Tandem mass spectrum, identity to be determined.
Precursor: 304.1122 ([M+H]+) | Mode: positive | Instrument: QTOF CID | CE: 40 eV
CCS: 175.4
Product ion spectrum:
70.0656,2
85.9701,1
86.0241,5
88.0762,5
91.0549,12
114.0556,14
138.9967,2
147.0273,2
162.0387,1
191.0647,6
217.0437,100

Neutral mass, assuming [M+H]+: 304.1122 - 1.0073 = 303.1049 Da.
Of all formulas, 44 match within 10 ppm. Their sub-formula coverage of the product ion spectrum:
C12H18FN3O3S -1.2 ppm, 100%
C15H17N3O2S +2.6 ppm, 100%
C13H22NO3PS -2.9 ppm, 100%
C11H17N3O7 -5.7 ppm, 99%
Equal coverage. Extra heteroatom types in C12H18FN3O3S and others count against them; C15H17N3O2S stands (+2.6 ppm, RDBE 9).
Peak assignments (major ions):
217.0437 C11H9N2OS+, loss of C4H9NO
191.0647 C10H11N2S+, loss of C5H7NO2
114.0556 C5H8NO2+, loss of C10H10N2S
91.0549 C7H7+, loss of C8H11N3O2S; benzyl/tropylium
88.0762 C4H10NO+, loss of C11H8N2OS
86.0241 C3H4NO2+, loss of C12H14N2S
Suggested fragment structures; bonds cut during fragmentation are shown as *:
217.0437 *C(=O)Nc1ncc(Cc2ccccc2)s1
191.0647 *Nc1ncc(Cc2ccccc2)s1
114.0556 *C(=O)N1CCC(O)C1
91.0549 *Cc1ccccc1
This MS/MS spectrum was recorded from O=C(Nc1ncc(Cc2ccccc2)s1)N1CCC(O)C1, which has the formula C15H17N3O2S.
